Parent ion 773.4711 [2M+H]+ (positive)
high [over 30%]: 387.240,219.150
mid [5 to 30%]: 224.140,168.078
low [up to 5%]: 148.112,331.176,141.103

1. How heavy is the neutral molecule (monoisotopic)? 386.2318
2. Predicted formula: C21H30N4O3
3. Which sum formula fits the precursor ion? C42H61N8O6+
4. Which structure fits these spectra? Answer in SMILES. Cc1cc(C)c(NC(=O)CN(C)CC(=O)Nc2cc(C(C)(C)C)no2)c(C)c1
5. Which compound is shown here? N-(3-tert-butyl-1,2-oxazol-5-yl)-2-[methyl({[(2,4,6-trimethylphenyl)carbamoyl]methyl})amino]acetamide
6. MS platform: Bruker timsTOF Pro 2
7. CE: stepped 20/40/60 eV
8. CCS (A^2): 279.3
